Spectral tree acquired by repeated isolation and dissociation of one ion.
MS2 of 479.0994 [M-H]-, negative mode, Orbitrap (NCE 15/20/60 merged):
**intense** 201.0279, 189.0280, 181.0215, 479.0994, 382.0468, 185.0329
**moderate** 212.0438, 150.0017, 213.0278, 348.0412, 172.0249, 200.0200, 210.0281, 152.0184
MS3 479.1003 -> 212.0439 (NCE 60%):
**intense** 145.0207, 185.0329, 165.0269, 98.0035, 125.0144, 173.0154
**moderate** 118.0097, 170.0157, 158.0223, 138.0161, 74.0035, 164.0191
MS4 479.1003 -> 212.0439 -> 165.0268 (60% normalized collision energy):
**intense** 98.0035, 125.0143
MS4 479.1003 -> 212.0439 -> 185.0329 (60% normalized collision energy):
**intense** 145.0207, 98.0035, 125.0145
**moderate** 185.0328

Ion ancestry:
C21H18F3N4O4S- -(C12H13NO4S)-> C9H5F3N3- -(CH2FN)-> C8H3F2N2-
C21H18F3N4O4S- -(C12H13NO4S)-> C9H5F3N3- -(CHN)-> C8H4F3N2-
Suggest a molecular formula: C21H19F3N4O4S
Annotation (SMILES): Cc1cc(CSc2ccccc2C(=O)NCCNc2ccc(C(F)(F)F)cc2[N+](=O)[O-])on1
